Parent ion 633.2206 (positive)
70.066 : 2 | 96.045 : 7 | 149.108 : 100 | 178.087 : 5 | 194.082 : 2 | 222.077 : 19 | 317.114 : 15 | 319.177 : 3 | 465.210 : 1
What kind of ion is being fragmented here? [2M+H]+
Q: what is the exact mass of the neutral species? 316.1059
Chemical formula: C16H16N2O5
Determine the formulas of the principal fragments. 317.114 C16H17N2O5+; 222.077 C11H12NO4+; 96.045 C5H6NO+
What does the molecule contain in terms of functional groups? carboxylic acid; amide; pyridine; pyrrolidine; furan
Proposed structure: O=C(O)C1CCCN1C(=O)c1ccc(Cn2ccccc2=O)o1
Instrument: Bruker timsTOF Pro 2
Collision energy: stepped 20/40/60 eV
Collision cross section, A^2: 233.1
